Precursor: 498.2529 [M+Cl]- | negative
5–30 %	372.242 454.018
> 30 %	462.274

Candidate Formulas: C28H37N3O3 (0.0 ppm), C23H40F3N3OS (-2.0 ppm), C26H42NO4P (-3.6 ppm), C28H40ClF2N (+3.8 ppm); 37 CHNOPSFCl formulas within 5 ppm
Formula: C28H37N3O3
Fragments: 462.274 C28H36N3O3-
Neutral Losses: ClH (hydrogen chloride) to 462.274
Groups: carboxylic acid; tertiary amine; benzene ring; piperidine; imidazole
Smiles: CCOCCn1c(C2CCN(CCc3ccc(C(C)(C)C(=O)O)cc3)CC2)nc2ccccc21
Name: Bilastine
Instrument: Orbitrap ID-X
Collision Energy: NCE 15%
